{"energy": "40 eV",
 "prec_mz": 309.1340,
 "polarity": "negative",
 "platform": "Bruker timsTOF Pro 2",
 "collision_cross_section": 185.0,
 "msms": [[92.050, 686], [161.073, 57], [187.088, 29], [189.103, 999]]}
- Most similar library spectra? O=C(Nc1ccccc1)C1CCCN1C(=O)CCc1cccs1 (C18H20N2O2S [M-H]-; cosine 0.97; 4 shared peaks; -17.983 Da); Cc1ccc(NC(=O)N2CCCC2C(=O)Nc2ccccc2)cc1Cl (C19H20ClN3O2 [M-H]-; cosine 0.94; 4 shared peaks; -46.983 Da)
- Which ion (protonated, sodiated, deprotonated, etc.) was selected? [M-H]-
- Suggest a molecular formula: C17H18N4O2
- Unsaturation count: 11
- What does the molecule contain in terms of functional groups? amide, urea, benzene ring, pyridine, pyrrolidine
- Any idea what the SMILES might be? N(C(=O)N1CCCC1C(=O)Nc1ccccc1)c1ccncc1
